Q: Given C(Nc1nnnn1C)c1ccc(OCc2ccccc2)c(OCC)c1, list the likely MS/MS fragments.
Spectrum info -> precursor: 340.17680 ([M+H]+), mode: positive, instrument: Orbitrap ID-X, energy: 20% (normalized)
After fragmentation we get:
Dominant: 91.05413 [C7H7+] 241.12259 [C16H17O2+]
Intermediate: 195.08063 [C14H11O+] 149.05975 [C9H9O2+]
